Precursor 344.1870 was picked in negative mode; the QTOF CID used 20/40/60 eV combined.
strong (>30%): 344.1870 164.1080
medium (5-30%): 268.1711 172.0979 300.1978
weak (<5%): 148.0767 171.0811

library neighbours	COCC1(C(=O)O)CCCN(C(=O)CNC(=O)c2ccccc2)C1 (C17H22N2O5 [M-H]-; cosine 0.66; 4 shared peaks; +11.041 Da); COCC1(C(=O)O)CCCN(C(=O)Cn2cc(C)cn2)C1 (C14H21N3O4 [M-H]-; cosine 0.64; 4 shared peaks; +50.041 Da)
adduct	[M-H]-
candidate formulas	C20H27NO4 (+0.8 ppm), C10H25F2N7O4 (+1.9 ppm), C15H28ClN5O2 (+3.3 ppm), C15H27F4NO3 (+4.5 ppm), C14H29F2NO6 (-5.8 ppm); 29 CHNOPSFCl formulas within 10 ppm
formula	C20H27NO4
smiles	COCC1(C(=O)O)CCCN(C(=O)CC2CC(c3ccccc3)C2)C1
name	3-(methoxymethyl)-1-[2-(3-phenylcyclobutyl)acetyl]piperidine-3-carboxylic acid
